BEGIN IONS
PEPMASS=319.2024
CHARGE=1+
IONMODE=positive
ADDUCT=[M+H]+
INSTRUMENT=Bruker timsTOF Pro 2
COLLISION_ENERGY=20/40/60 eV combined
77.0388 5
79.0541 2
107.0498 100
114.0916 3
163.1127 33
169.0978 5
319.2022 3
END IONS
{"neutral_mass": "318.1943", "precursor_ion": "C18H27N2O3+", "formula": "C18H26N2O3", "groups": "urea, benzene ring", "smiles": "CC(C)COc1ccc(CNC(=O)NC2CC3CCC2O3)cc1"}
